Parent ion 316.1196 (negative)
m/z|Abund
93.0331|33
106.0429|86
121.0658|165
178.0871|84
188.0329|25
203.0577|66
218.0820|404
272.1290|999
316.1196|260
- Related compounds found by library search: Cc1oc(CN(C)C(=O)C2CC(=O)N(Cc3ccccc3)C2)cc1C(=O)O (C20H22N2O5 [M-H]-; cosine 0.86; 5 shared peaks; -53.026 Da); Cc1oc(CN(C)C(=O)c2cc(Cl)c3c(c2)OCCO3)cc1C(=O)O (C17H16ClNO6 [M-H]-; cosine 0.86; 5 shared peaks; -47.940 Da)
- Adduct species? [M-H]-
- Candidate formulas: C17H19NO5 (+1.7 ppm), C15H21F2NO2S (+2.4 ppm), C10H16FN7O4 (+6.6 ppm), C15H18F3NO3 (+9.5 ppm), C12H17F2N5O3 (-9.7 ppm); 44 CHNOPSFCl formulas within 10 ppm
- What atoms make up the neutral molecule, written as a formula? C17H19NO5
- Annotate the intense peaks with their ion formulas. 272.1290 C16H18NO3-, 178.0871 C10H12NO2-, 121.0658 C8H9O-, 106.0429 C7H6O-, 93.0331 C6H5O-
- Which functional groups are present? carboxylic acid; amide; methoxy; benzene ring; furan
- SMILES: COc1ccc(C(=O)N(C)Cc2cc(C(=O)O)c(C)o2)c(C)c1
- MS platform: Bruker timsTOF Pro 2
- Energy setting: 20/40/60 eV combined
- CCS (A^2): 187.4
